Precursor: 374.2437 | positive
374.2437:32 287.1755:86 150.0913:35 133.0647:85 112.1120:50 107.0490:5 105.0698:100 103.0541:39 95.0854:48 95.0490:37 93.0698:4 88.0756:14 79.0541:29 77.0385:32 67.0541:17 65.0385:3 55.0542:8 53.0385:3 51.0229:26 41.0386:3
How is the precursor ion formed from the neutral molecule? [M+H]+. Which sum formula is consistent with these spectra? C21H31N3O3. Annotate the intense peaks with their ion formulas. 287.1755 C17H23N2O2+, 150.0913 C9H12NO+, 133.0647 C9H9O+, 112.1120 C7H14N+, 105.0698 C8H9+, 103.0541 C8H7+, 95.0854 C7H11+, 95.0490 C6H7O+. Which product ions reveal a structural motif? 77.0385 = phenyl. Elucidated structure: c1cccc2c1CC(NC(=O)NCC1(N3CCOCC3)CCCCC1)CO2. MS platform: Orbitrap ID-X, MSn scans merged into one pseudo-MS2. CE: stepped or merged NCE 20/30/40/60.
